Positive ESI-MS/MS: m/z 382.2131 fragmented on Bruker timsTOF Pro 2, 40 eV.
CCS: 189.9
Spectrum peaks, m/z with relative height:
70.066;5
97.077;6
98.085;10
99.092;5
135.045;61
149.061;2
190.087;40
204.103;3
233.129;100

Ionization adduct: [M+H]+
Write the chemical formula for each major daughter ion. 233.129 C13H17N2O2+; 190.087 C11H12NO2+; 135.045 C8H7O2+; 99.092 C5H11N2+; 98.085 C5H10N2+; 97.077 C5H9N2+; 70.066 C4H8N+
m/z 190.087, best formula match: C11H12NO2+
Predicted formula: C22H27N3O3
Rings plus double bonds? 11
Structure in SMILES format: Cc1cccc(C)c1NC(=O)CN1CCN(Cc2cccc(C(=O)O)c2)CC1
